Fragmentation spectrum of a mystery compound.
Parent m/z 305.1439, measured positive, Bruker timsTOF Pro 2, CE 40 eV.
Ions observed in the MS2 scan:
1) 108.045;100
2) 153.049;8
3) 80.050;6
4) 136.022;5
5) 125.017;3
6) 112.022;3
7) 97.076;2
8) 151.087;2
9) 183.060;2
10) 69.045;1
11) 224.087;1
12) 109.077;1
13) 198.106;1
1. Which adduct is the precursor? [M+H]+
2. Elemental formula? C15H20N4OS
3. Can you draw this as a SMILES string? CCn1cc(C2CSCCN2C(=O)c2c[nH]cc2C)cn1
